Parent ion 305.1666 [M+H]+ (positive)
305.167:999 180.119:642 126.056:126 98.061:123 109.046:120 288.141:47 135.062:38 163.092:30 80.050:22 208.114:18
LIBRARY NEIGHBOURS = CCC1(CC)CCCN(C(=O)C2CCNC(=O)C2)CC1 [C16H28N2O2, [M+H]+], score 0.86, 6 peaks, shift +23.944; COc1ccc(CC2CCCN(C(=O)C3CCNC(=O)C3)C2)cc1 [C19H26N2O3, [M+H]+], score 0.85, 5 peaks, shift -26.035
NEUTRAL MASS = 304.1587
FORMULA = C17H21FN2O2
FRAGMENTS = 180.119 C11H15FN+; 126.056 C6H8NO2+; 98.061 C5H8NO+
DIAGNOSTIC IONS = 109.046 = fluorobenzyl
SMILES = O=C1CC(C(=O)N2CCC(Cc3ccc(F)cc3)C2)CCN1
INSTRUMENT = Bruker timsTOF Pro 2
COLLISION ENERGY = 20/40/60 eV combined
CCS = 174.4
